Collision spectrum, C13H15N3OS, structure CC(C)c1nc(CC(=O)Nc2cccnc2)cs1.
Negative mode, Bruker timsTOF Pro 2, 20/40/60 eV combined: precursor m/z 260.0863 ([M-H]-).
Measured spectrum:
LESS ABUNDANT (5-30%): 93.0445 166.0329
ABUNDANT (>30%): 70.9957 140.0543 260.0871
CCS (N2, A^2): 167.6
